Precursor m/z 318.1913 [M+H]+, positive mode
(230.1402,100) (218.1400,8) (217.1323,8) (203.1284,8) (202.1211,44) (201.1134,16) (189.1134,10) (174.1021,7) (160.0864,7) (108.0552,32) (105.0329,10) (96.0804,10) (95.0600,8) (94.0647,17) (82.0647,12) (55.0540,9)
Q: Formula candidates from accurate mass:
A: C15H27NO6 (+0.6 ppm), C16H23N5O2 (-3.6 ppm), C8H25ClFN9O (-4.5 ppm); 9 CHNOPSFCl formulas within 5 ppm
Q: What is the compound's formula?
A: C16H23N5O2
Q: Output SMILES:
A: C1CCc2nc(-c3cnn(C)c3)c(NC(=O)COC(C)C)n2C1
Q: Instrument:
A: Orbitrap ID-X
Q: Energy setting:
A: 60% (normalized)
